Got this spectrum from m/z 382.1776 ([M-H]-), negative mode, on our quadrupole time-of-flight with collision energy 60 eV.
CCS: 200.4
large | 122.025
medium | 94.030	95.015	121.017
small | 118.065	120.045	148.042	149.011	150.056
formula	C21H25N3O4
groups	amide, tertiary amine, benzene ring
smiles	CNC(=O)c1ccc(CN(C)C(C)C(=O)Nc2ccc3c(c2)OCCO3)cc1
